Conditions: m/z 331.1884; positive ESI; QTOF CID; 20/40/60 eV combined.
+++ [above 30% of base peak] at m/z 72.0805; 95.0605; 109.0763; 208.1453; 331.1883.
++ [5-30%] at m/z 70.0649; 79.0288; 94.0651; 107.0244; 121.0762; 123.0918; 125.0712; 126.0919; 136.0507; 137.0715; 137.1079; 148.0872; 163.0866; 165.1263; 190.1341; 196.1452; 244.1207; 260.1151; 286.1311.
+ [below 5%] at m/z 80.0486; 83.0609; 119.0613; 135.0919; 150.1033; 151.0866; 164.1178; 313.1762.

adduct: [M+H]+
formula: C16H22N6O2
name: N-{[(2S,3S)-4-ethyl-3-(1-methyl-1H-pyrazol-4-yl)morpholin-2-yl]methyl}pyrazine-2-carboxamide
smiles: CCN1CCOC(CNC(=O)c2cnccn2)C1c1cnn(C)c1
